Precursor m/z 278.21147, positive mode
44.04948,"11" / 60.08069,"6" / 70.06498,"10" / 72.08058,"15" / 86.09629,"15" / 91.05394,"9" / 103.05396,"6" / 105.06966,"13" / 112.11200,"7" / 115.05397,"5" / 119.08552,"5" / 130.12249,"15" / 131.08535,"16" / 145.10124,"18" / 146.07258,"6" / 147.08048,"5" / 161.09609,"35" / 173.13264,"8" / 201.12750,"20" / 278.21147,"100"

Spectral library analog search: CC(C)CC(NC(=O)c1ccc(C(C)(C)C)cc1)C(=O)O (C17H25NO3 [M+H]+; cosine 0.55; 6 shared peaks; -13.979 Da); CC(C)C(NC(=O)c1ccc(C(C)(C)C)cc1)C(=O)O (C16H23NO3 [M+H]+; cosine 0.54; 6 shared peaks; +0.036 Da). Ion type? [M+H]+. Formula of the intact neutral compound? C17H27NO2. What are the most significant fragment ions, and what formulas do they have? 201.12750 C14H17O+, 161.09609 C11H13O+, 145.10124 C11H13+, 131.08535 C10H11+, 130.12249 C7H16NO+. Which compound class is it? Benzenoids > Indanes. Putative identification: Zenidolol. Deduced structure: Cc1ccc(OCC(O)C(C)NC(C)C)c2c1CCC2. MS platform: Orbitrap ID-X, MSn scans merged into one pseudo-MS2. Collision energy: stepped or merged NCE 20/40/45/60.
